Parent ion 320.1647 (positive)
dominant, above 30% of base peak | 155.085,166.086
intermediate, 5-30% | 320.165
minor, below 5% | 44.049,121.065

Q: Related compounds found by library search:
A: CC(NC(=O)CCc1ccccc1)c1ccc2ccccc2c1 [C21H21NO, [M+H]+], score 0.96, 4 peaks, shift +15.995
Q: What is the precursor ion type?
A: [M+H]+
Q: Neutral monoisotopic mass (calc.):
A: 319.1572
Q: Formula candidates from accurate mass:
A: C21H21NO2 (+0.6 ppm), C13H22F5NO2 (+1.1 ppm), C15H27Cl2N3 (-2.4 ppm), C9H24F2N5O3P (-3.3 ppm), C16H21F4NO (+4.7 ppm); 15 CHNOPSFCl formulas within 5 ppm
Q: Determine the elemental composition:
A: C21H21NO2
Q: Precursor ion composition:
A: C21H22NO2+
Q: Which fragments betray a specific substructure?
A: 121.065 = methoxybenzyl
Q: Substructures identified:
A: amide; methoxy; benzene ring
Q: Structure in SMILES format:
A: COc1ccc(CC(=O)NC(C)c2ccc3ccccc3c2)cc1
Q: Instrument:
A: Orbitrap ID-X
Q: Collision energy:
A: NCE 15%
